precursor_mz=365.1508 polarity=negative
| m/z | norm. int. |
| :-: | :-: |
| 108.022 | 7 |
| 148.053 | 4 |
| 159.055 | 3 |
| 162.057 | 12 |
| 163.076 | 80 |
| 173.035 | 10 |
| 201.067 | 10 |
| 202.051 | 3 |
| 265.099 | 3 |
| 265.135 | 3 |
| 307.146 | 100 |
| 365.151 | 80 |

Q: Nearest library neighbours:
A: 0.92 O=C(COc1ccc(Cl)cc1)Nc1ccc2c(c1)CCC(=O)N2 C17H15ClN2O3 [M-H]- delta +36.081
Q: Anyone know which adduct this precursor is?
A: [M-H]-
Q: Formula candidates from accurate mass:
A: C21H22N2O4 (+0.3 ppm), C13H23F5N2O4 (+0.8 ppm), C19H27O5P (-4.2 ppm), C11H23FN8O3S (-4.7 ppm); 78 CHNOPSFCl formulas within 10 ppm
Q: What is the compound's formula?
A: C21H22N2O4
Q: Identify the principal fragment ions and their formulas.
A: 307.146 C19H19N2O2-, 201.067 C11H9N2O2-, 173.035 C9H5N2O2-, 163.076 C10H11O2-, 162.057 C9H8NO2-
Q: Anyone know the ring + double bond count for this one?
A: 12
Q: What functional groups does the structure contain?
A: amide, lactam, benzene ring
Q: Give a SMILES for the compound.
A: CC1(C)Cc2cccc(OCC(=O)Nc3ccc4c(c3)NC(=O)CC4)c2O1
Q: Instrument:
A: Bruker timsTOF Pro 2
Q: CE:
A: stepped 20/40/60 eV
Q: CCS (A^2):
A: 198.6
